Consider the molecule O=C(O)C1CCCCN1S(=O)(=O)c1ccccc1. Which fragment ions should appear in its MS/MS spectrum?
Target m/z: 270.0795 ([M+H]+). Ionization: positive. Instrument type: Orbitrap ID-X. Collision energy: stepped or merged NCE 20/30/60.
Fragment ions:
MODERATE (5-30%): 180.1020 / 141.0006 / 112.0757 / 84.0807 / 77.0385 / 69.0334 / 53.0385
MAJOR (>30%): 224.0739 / 95.0490
